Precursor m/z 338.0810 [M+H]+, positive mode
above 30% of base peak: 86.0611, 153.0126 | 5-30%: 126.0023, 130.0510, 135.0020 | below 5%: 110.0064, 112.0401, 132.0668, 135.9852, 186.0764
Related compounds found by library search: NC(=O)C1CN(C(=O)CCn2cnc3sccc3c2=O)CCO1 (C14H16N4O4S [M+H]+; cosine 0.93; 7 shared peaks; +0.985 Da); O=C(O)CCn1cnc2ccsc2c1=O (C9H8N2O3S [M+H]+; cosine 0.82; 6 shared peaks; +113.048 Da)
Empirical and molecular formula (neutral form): C14H15N3O5S
Major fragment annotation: 153.0126 C6H5N2OS+; 135.0020 C6H3N2S+; 86.0611 C4H8NO+
What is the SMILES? O=C(O)C1COCCN1C(=O)CCn1cnc2sccc2c1=O
Molecule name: 4-(3-{4-oxo-3H,4H-thieno[2,3-d]pyrimidin-3-yl}propanoyl)morpholine-3-carboxylic acid
Instrument: Bruker timsTOF Pro 2
Which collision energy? 60 eV
Collision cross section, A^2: 172.8
